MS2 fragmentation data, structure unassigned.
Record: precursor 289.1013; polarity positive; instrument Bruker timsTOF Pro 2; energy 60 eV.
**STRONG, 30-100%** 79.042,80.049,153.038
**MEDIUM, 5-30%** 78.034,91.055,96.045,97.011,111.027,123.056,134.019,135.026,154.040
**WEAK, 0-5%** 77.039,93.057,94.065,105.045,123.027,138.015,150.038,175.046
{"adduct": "[M+H]+", "formula": "C15H16N2O2S", "smiles": "O1CCc2sccc2C1(C)CNC(=O)c1ccncc1"}
